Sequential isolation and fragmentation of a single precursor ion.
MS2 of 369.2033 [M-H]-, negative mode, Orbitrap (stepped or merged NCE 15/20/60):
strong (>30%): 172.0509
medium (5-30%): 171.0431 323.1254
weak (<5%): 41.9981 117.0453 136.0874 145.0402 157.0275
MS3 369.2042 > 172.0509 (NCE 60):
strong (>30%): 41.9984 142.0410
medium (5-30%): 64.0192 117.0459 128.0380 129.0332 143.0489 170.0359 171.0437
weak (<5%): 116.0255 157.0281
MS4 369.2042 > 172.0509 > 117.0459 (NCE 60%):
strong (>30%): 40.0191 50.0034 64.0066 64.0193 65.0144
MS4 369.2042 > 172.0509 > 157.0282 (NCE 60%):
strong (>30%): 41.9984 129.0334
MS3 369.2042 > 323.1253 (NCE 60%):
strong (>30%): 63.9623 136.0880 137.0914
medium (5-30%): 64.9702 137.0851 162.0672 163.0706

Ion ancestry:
C19H25N6O2- -(C10H19N3O)-> C9H6N3O- -(C2HNO)-> C7H5N2-
C19H25N6O2- -(C10H19N3O)-> C9H6N3O- -(CH3)-> C8H3N3O-
C19H25N6O2- -(C3H10)-> C16H15N6O2-
{"formula": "C19H26N6O2", "smiles": "CCN1CCN(C2CCN(C(=O)Nc3ccc(C)c4cn[nH]c34)CC2)C1=O"}
